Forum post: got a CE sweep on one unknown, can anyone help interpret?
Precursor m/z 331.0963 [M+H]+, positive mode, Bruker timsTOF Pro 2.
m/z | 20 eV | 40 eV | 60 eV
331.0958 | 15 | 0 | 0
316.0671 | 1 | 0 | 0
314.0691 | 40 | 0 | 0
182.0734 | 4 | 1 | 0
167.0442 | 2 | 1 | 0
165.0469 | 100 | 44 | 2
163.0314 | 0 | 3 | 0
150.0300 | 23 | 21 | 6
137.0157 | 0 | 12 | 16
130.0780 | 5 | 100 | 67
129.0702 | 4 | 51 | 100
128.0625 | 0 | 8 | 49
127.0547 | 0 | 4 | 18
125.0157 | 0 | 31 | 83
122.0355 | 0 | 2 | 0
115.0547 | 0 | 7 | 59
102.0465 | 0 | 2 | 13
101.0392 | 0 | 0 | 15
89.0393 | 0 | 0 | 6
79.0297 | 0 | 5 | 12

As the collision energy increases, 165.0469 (C10H10Cl+) gives way to 129.0702 (C10H9+) as the dominant ion.
{"fragments": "314.0691 C16H13ClN3O2+; 165.0469 C10H10Cl+; 150.0300 C6H4N3O2+; 137.0157 C8H6Cl+; 130.0780 C10H10+; 129.0702 C10H9+; 128.0625 C10H8+; 127.0547 C10H7+", "formula": "C16H15ClN4O2", "smiles": "NC(=O)c1nccnc1C(=O)NCC1(c2ccccc2Cl)CC1"}
